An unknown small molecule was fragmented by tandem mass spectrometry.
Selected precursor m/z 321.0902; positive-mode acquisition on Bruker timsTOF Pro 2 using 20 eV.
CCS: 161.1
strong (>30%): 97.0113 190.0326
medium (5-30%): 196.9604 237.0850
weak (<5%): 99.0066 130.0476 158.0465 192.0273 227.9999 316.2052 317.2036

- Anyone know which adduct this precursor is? [M+H]+
- Neutral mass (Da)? 320.0831
- The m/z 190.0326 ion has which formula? C10H8NOS+
- Precursor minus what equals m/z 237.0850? C4H4S
- Formula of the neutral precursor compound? C15H16N2O4S
- functional_groups: carboxylic acid, amide, morpholine, thiophene
- SMILES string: O=C(O)C1CN(C(=O)c2cccn2Cc2cccs2)CCO1
